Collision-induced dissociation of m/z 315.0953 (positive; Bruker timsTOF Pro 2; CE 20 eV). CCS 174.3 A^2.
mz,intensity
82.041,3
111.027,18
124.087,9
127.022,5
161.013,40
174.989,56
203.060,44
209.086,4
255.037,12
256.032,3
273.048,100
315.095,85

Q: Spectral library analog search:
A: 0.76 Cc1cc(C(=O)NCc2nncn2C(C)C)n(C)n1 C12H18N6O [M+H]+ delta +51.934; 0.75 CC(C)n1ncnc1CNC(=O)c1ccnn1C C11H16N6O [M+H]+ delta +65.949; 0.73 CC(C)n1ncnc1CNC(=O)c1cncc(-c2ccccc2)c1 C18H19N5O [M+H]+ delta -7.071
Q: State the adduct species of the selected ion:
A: [M+H]+
Q: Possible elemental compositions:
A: C9H16F6N2OS (-2.3 ppm), C12H18N4O2S2 (+2.9 ppm), C10H15N6O4P (-3.9 ppm), C15H20FO2PS (-8.1 ppm); 65 CHNOPSFCl formulas within 10 ppm
Q: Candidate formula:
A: C12H18N4O2S2
Q: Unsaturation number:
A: 6
Q: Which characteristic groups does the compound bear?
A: sulfonamide; thiophene
Q: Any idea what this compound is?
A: 4,5-dimethyl-N-{[1-(propan-2-yl)-1H-1,2,4-triazol-5-yl]methyl}thiophene-2-sulfonamide
Q: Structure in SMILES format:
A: Cc1cc(S(=O)(=O)NCc2ncnn2C(C)C)sc1C
